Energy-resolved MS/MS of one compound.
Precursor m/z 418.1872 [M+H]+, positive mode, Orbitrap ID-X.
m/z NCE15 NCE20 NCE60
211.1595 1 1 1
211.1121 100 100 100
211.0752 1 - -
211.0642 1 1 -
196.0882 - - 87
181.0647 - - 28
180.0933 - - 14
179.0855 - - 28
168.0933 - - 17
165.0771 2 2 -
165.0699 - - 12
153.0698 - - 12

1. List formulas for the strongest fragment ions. 211.1121 C15H15O+; 180.0933 C14H12+; 179.0855 C14H11+; 168.0933 C13H12+; 165.0699 C13H9+
2. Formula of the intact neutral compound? C23H23N5O3
3. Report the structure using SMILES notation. COc1ccc(C(NC(=O)NCc2nc(-c3ccco3)n[nH]2)c2ccc(C)cc2)cc1
